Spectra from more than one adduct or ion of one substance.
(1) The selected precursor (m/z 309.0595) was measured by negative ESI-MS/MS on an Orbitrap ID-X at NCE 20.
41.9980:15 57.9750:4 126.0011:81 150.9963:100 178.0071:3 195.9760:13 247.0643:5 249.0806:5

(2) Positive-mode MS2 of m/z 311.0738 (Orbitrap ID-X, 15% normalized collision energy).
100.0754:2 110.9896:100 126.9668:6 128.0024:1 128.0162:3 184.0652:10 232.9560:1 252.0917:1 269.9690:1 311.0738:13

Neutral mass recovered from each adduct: 310.0668 from 309.0595 as [M-H]-, 310.0665 from 311.0738 as [M+H]+.
{"formula": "C11H14N6OS2", "fragments": "from the [M-H]- precursor, 57.9750 CNS-; 41.9980 CNO-", "smiles": "CCCCn1nnc(NC(=S)NC(=O)c2cccs2)n1"}
